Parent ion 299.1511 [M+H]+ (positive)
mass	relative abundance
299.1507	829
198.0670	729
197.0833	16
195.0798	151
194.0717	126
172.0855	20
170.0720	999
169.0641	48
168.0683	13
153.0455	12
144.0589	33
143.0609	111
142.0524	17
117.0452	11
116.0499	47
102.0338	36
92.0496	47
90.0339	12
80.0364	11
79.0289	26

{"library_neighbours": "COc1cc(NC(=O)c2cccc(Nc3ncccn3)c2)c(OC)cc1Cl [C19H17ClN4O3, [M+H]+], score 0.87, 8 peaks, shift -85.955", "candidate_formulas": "C10H24Cl2N6 (-0.4 ppm), C16H18N4O2 (+2.8 ppm), C14H28Cl2O2 (-9.4 ppm); 28 CHNOPSFCl formulas within 10 ppm", "formula": "C16H18N4O2", "groups": "amide, aniline nitrogen, benzene ring, pyrimidine", "smiles": "C(NC(=O)c1cccc(Nc2ncccn2)c1)C1(C)COC1", "instrument": "Bruker timsTOF Pro 2", "collision_energy": "stepped 20/40/60 eV", "ccs": "170.5"}
